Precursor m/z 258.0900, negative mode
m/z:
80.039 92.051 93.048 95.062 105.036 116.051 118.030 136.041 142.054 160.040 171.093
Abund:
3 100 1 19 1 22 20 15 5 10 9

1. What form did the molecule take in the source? [M-H]-
2. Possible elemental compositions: C9H19ClFNO4 (-5.4 ppm), C8H19F2N3S2 (-6.1 ppm), C13H13N3O3 (+6.1 ppm); 22 CHNOPSFCl formulas within 10 ppm
3. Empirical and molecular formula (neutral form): C13H13N3O3
4. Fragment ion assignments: 136.041 C7H6NO2-, 118.030 C7H4NO-, 95.062 C5H7N2-, 92.051 C6H6N-, 80.039 C4H4N2-
5. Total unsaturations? 9
6. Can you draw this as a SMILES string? c1(C(=O)O)ccc(NC(=O)c2cc(CC)[nH]n2)cc1
7. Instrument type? Bruker timsTOF Pro 2
8. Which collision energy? 40 eV
9. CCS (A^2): 160.6
